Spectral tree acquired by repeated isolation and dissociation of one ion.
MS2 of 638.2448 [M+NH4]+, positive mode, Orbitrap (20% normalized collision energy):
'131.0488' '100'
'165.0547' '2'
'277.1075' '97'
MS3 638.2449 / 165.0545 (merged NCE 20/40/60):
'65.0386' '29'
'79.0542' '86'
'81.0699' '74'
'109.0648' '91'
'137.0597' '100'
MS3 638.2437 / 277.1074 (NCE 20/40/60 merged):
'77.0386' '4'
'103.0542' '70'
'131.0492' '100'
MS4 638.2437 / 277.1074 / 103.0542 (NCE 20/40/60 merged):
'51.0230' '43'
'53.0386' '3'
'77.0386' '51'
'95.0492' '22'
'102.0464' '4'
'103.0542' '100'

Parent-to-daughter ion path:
C30H40NO14+, minus C21H31NO11 gives C9H9O3+
C30H40NO14+, minus C15H23NO9 gives C15H17O5+, minus C7H10O5 gives C8H7+
FORMULA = C30H36O14
CLASS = Prenol lipids / Terpene glycosides
SMILES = CC1=CC(=O)C2(OC3OC(C)C(O)C(OC(=O)C=Cc4ccccc4)C3O)C=COC(OC3OC(CO)C(O)C(O)C3O)C12
